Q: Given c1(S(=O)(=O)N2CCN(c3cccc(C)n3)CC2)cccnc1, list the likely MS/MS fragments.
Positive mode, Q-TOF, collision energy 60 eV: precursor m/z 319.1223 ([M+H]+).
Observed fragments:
65.0395 <6>
78.0348 <3> = C5H4N+
80.0504 <22> = C5H6N+
81.0581 <21>
92.0501 <100> = C6H6N+
94.0655 <13> = C6H8N+
106.0655 <2> = C7H8N+
107.0737 <2>
108.0688 <31> = C6H8N2+
109.0765 <81> = C6H9N2+
120.0815 <3> = C8H10N+
121.0767 <79> = C7H9N2+
132.0685 <3> = C8H8N2+
133.0767 <25> = C8H9N2+
135.0924 <53> = C8H11N2+
147.0923 <30> = C9H11N2+
CCS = 169.3
